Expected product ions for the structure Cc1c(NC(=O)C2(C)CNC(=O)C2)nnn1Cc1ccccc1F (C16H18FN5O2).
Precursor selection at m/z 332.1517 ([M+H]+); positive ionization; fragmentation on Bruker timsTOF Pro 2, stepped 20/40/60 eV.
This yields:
strong (>30%): 109.045 303.125
medium (5-30%): 83.030 332.152
weak (<5%): 98.060 162.072 275.128
